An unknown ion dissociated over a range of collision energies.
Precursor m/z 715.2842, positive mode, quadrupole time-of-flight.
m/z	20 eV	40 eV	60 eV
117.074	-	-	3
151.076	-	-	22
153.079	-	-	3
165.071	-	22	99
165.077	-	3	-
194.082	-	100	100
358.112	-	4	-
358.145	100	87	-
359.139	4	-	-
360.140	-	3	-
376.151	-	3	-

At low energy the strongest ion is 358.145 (C20H21FNO4+), but at high energy 194.082 (C10H12NO3+) outgrows it.
Adduct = [2M+H]+
Formula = C20H20FNO4
Smiles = c12cc(C(=O)NC3CCCOc4c(F)cccc43)ccc1OCCCO2
